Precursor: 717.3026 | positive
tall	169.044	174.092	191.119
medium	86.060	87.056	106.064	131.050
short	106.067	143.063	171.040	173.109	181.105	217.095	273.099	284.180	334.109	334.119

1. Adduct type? [2M+H]+
2. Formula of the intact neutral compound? C18H22N4O2S
3. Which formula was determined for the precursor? C36H45N8O4S2+
4. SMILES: CCCc1cnc(NC(=O)N2CCNC(=O)CC2c2ccccc2)s1
5. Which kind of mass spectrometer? Bruker timsTOF Pro 2
6. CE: 60 eV
7. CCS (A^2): 260.8
